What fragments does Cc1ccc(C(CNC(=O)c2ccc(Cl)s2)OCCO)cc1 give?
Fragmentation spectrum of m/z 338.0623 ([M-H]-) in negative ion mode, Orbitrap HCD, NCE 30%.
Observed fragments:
<pre>
mz=41.998 | intensity=95 | annotation=CNO-,
mz=59.013 | intensity=4 | annotation=C2H3O2-,
mz=61.029 | intensity=4 | annotation=C2H5O2-,
mz=80.980 | intensity=6 | annotation=C4HS-,
mz=116.956 | intensity=100 | annotation=C4H2ClS-,
mz=159.962 | intensity=9 | annotation=C5H3ClNOS-,
mz=302.085 | intensity=3 | annotation=C16H16NO3S-
</pre>
